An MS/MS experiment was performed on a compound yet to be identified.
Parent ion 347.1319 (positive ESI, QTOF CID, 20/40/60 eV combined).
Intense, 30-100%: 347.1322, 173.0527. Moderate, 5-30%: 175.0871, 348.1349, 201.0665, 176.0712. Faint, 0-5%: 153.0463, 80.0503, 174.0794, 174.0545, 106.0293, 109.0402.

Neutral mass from [M+H]+: 347.1319 - 1.0073 = 346.1246 Da.
Searched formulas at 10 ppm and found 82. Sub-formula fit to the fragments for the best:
C12H14N10O3 -1.2 ppm, 87%
C17H16F2N4O2 +1.4 ppm, 87%
C14H17F3N4O3 -1.9 ppm, 87%
C12H17ClF2N8 +3.9 ppm, 87%
No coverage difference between C17H16F2N4O2 and C12H14N10O3 was observed; formula = C17H16F2N4O2 (+1.4 ppm, RDBE 11).
Interpreting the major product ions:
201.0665 C11H9N2O2+, loss of C6H8F2N2
175.0871 C10H11N2O+, loss of C7H6F2N2O
173.0527 C7H7F2N2O+, loss of C10H10N2O
153.0463 C7H6FN2O+, loss of C10H11FN2O
Bond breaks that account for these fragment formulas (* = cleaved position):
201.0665 *C(=O)Nc1ccc2nc(C3CC3)oc2c1
175.0871 *Nc1ccc2nc(C3CC3)oc2c1
173.0527 *C(=O)c1cn(CC(F)F)nc1C
The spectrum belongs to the C17H16F2N4O2 compound Cc1nn(CC(F)F)cc1C(=O)Nc1ccc2nc(C3CC3)oc2c1.
